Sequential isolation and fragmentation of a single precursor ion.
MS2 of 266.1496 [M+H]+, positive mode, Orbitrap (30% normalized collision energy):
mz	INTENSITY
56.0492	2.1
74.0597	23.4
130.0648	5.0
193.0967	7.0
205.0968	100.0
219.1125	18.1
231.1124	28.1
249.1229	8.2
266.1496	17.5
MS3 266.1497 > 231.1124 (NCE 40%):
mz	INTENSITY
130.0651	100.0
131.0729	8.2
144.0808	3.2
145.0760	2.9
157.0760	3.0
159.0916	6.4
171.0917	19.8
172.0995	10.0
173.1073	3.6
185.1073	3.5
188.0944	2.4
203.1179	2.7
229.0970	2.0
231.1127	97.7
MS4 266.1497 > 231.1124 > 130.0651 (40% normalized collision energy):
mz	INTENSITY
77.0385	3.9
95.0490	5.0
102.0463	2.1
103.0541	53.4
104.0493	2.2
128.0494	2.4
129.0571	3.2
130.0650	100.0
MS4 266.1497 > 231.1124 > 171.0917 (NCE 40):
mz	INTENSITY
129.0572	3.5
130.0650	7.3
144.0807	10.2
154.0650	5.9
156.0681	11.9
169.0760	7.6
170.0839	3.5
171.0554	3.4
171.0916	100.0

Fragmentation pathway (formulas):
C13H20N3O3+ -(H5NO)-> C13H15N2O2+ -(C4H7NO2)-> C9H8N+
C13H20N3O3+ -(H5NO)-> C13H15N2O2+ -(C2H4O2)-> C11H11N2+
Based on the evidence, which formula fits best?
C13H19N3O3
Structure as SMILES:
NCC(O)CNc1ccc(N2CCOCC2=O)cc1
Give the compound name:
4-[4-[[(2S)-3-amino-2-hydroxypropyl]amino]phenyl]morpholin-3-one
